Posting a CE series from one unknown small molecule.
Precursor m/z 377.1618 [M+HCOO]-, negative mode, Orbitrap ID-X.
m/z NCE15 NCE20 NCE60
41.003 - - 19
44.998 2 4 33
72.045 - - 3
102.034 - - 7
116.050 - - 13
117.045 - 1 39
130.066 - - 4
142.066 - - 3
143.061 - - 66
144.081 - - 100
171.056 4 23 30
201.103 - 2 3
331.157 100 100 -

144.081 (C10H10N-) becomes the base peak at high energy, while 331.157 (C20H19N4O-) holds that role at low energy.
Question: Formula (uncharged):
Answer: C20H20N4O
Question: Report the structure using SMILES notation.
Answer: CC(c1cccc(C#N)c1)N(C)C(=O)CCc1[nH]nc2ccccc12
